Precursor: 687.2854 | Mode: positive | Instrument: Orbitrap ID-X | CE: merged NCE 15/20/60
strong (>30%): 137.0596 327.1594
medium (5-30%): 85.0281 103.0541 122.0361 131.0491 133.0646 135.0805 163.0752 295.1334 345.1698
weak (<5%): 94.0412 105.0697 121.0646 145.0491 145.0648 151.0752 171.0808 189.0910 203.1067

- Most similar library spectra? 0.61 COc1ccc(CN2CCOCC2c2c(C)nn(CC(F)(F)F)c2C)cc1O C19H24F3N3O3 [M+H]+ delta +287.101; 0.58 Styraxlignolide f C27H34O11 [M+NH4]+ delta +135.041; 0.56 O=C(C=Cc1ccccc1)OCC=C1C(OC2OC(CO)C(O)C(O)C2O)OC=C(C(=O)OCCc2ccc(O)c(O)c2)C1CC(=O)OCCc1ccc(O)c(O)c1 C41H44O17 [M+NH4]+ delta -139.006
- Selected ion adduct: [M+H]+
- MolecularFormula: C32H46O16
- Major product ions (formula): 345.1698 C20H25O5+; 327.1594 C20H23O4+; 295.1334 C19H19O3+; 163.0752 C10H11O2+; 137.0596 C8H9O2+; 133.0646 C9H9O+; 131.0491 C9H7O+; 103.0541 C8H7+
- Degree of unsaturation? 10
- What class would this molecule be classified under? Lignan glycosides
- Putative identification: Secoisolariciresinol diglucoside
- Enter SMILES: COc1cc(CC(COC2OC(CO)C(O)C(O)C2O)C(COC2OC(CO)C(O)C(O)C2O)Cc2ccc(O)c(OC)c2)ccc1O
- Which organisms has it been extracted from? Linum usitatissimum
